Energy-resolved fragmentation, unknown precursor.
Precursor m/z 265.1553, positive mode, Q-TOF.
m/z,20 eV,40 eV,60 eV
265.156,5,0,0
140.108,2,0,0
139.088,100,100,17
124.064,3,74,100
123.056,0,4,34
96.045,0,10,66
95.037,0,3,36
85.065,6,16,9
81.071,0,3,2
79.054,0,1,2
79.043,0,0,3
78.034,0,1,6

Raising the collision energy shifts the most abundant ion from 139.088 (C7H11N2O+) to 124.064 (C6H8N2O+).
ADDUCT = [M+H]+
FRAGMENTS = 139.088 C7H11N2O+, 124.064 C6H8N2O+, 123.056 C6H7N2O+, 96.045 C5H6NO+, 95.037 C5H5NO+, 85.065 C5H9O+
FORMULA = C14H20N2O3
SMILES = N(C)(C(=O)CC1CCCCO1)c1ncccc1OC
NAME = N-(3-methoxypyridin-2-yl)-N-methyl-2-(oxan-2-yl)acetamide
